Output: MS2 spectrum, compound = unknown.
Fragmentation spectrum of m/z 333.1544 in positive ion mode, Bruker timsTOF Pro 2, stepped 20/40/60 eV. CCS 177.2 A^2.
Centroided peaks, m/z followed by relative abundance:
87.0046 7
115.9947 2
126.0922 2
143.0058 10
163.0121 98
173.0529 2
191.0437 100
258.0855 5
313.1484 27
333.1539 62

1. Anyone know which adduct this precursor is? [M+H]+
2. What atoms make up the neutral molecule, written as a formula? C14H19F3N4O2
3. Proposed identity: 4-[(4aS,7aR)-4-methyl-octahydropyrrolo[3,4-b][1,4]oxazine-6-carbonyl]-1-ethyl-3-(trifluoromethyl)-1H-pyrazole
4. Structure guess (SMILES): C1C2OCCN(C)C2CN1C(=O)c1cn(CC)nc1C(F)(F)F
